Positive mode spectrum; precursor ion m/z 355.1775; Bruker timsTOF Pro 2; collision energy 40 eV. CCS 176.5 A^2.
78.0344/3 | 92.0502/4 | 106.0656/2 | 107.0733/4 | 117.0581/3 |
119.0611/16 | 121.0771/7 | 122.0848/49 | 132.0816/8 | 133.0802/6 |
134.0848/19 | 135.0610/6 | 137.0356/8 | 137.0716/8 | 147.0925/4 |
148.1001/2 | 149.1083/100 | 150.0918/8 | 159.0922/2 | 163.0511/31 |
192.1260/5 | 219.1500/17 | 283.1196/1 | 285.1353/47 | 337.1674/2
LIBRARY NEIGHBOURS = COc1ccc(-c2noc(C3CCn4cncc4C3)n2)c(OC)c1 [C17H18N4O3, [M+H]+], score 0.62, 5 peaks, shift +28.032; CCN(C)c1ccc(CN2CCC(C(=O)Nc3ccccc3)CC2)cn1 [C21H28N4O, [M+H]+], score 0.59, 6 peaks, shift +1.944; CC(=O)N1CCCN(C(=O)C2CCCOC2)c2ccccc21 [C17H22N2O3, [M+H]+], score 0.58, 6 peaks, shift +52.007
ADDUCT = [M+H]+
FORMULA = C19H22N4O3
SMILES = Cc1ccc(NC(=O)C(C)C)cc1NCCn1c(=O)oc2cccnc21
